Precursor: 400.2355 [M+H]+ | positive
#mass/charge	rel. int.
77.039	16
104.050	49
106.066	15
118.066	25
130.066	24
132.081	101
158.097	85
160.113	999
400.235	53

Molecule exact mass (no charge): 399.2270. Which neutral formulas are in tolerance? C21H29N5O3 (+3.0 ppm), C21H29F4N3 (-3.9 ppm), C19H39Cl2NO3 (-6.2 ppm), C20H34ClF4N (-8.4 ppm), C14H34N5O6P (+8.9 ppm); 52 CHNOPSFCl formulas within 10 ppm. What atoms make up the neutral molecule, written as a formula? C21H29N5O3. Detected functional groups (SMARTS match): ester, amide, tertiary amine, aniline nitrogen, benzene ring, piperidine, pyrazole. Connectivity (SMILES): CCOC(=O)c1cnn(C)c1NC(=O)CN(C)C1CCCN(c2ccccc2)C1. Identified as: ethyl 1-methyl-5-{2-[methyl(1-phenylpiperidin-3-yl)amino]acetamido}-1H-pyrazole-4-carboxylate. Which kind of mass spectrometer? Bruker timsTOF Pro 2. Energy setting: 20/40/60 eV combined. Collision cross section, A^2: 195.4.
